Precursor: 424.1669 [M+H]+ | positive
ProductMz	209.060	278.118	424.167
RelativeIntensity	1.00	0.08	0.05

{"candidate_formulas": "C13H31FN3O7PS (-1.9 ppm), C14H28ClF2N3O7 (+2.9 ppm), C19H29F3NO2PS (-2.9 ppm), C26H21N3O3 (+3.1 ppm), C16H19F2N9O3 (+4.1 ppm); 83 CHNOPSFCl formulas within 5 ppm", "formula": "C26H21N3O3", "fragments": "278.118 C18H16NO2+; 209.060 C14H9O2+", "smiles": "O=C(c1ccccc1)c1ccccc1C(=O)N1CCC(Oc2cnc3ccccc3n2)C1", "name": "2-{[1-(2-benzoylbenzoyl)pyrrolidin-3-yl]oxy}quinoxaline", "instrument": "Orbitrap ID-X", "collision_energy": "20% (normalized)"}
